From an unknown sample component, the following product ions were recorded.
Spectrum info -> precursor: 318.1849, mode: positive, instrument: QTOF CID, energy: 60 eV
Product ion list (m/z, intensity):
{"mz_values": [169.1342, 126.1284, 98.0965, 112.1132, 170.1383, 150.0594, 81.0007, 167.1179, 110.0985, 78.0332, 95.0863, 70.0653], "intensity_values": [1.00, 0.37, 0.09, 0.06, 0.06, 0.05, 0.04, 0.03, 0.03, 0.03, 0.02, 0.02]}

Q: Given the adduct [M+H]+, what is the neutral mass? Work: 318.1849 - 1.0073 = 317.1776 Da.
Formula: C14H27N3O3S, +1.0 ppm, RDBE 3 (one of 20 candidates at 10 ppm).
Identify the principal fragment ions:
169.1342 C9H17N2O+, loss of C5H11NO2S
167.1179 C9H15N2O+, loss of C5H13NO2S
150.0594 C5H12NO2S+, loss of C9H16N2O
126.1284 C8H16N+, loss of C6H12N2O3S
112.1132 C7H14N+, loss of C7H14N2O3S
98.0965 C6H12N+, loss of C8H16N2O3S
81.0007 CH5O2S+, loss of C13H23N3O
Pieces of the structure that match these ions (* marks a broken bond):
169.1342 *C(=O)NCCC1CCN(C)CC1
167.1179 *C(=O)NCCC1CCN(C)CC1
150.0594 *N1CCC(S(C)(=O)=O)C1
126.1284 *CCC1CCN(C)CC1
The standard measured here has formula C14H27N3O3S and structure CN1CCC(CCNC(=O)N2CCC(S(C)(=O)=O)C2)CC1.
